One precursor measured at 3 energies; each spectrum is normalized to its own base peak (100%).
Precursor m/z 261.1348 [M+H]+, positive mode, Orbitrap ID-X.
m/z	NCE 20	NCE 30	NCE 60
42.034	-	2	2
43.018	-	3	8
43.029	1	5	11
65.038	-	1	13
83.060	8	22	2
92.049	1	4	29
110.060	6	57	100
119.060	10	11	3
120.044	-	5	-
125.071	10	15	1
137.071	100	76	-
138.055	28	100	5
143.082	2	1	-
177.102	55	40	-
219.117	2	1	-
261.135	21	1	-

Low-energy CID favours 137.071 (C7H9N2O+), whereas high-energy CID favours 110.060 (C6H8NO+).
1. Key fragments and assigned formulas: 177.102 C10H13N2O+, 137.071 C7H9N2O+, 125.071 C6H9N2O+, 119.060 C7H7N2+, 110.060 C6H8NO+, 92.049 C6H6N+, 83.060 C4H7N2+, 43.029 CH3N2+
2. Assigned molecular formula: C13H16N4O2
3. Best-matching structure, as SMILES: c1ccc(C)nc1C(=O)NC(C)(C)c1noc(C)n1
